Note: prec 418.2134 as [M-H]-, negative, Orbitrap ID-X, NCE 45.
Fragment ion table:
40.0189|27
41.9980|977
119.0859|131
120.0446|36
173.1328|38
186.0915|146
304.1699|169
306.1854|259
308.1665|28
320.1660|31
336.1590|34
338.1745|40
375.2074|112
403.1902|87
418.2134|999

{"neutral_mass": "419.2209", "formula": "C25H29N3O3", "fragments": "403.1902 C24H25N3O3-; 375.2074 C24H27N2O2-; 306.1854 C21H24NO-; 304.1699 C21H22NO-; 186.0915 C12H12NO-; 173.1328 C13H17-; 119.0859 C9H11-; 41.9980 CNO-", "diagnostic_ions": "41.9980 = cyanate", "smiles": "Cc1ccc(CC2CCN(C(=O)c3ccc(C4(C)NC(=O)NC4=O)cc3)CC2)cc1C"}
